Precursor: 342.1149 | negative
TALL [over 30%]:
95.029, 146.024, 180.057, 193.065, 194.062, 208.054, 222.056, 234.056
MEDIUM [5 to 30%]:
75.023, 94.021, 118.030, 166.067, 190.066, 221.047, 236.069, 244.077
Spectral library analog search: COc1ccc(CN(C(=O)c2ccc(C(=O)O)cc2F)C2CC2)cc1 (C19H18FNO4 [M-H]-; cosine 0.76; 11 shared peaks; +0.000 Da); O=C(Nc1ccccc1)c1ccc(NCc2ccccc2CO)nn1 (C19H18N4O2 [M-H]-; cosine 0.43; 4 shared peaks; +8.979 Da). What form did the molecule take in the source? [M-H]-. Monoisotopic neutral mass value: 343.1220. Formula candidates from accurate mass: C19H18FNO4 (+0.6 ppm), C20H14FN5 (-3.3 ppm), C14H27ClFNOS2 (+4.4 ppm), C12H15F2N7O3 (+5.0 ppm); 65 CHNOPSFCl formulas within 10 ppm. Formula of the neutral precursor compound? C19H18FNO4. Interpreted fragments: 208.054 C11H9FO3-, 194.062 C10H9FNO2-, 95.029 C6H4F-. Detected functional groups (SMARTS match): carboxylic acid; amide; methoxy; benzene ring; aryl fluoride. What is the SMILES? COc1ccccc1CN(C(=O)c1ccc(C(=O)O)cc1F)C1CC1. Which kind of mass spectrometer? Bruker timsTOF Pro 2. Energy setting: 60 eV. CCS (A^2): 208.6.
